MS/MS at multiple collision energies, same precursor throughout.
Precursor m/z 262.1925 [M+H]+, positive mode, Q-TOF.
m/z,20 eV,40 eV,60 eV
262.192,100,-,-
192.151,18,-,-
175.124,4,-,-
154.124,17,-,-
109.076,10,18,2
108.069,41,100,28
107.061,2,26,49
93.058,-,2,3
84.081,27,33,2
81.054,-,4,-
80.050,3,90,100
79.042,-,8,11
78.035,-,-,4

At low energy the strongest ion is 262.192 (C15H24N3O+), but at high energy 80.050 (C5H6N+) outgrows it.
- Determine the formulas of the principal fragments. 192.151 C11H18N3+; 154.124 C9H16NO+; 108.069 C6H8N2+; 107.061 C6H7N2+; 84.081 C5H10N+; 80.050 C5H6N+; 79.042 C5H5N+
- Deduce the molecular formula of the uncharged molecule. C15H23N3O
- Elucidated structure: CC(C)C(=O)N1CCC(NCc2ccncc2)CC1
